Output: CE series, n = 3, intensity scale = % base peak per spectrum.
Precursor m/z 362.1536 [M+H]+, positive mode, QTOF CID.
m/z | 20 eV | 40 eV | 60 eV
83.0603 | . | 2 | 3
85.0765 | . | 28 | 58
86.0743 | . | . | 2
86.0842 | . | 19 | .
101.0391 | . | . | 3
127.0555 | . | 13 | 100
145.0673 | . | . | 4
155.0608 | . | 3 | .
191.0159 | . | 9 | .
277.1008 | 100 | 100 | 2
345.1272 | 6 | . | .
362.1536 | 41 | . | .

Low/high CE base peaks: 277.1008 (C14H17N2O2S+) / 127.0555 (C10H7+).
Q: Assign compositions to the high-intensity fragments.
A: 277.1008 C14H17N2O2S+, 127.0555 C10H7+, 86.0842 C4H10N2+, 85.0765 C4H9N2+
Q: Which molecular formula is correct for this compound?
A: C18H23N3O3S
Q: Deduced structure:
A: CC(C)(N)C(=O)N1CCN(S(=O)(=O)c2ccc3ccccc3c2)CC1
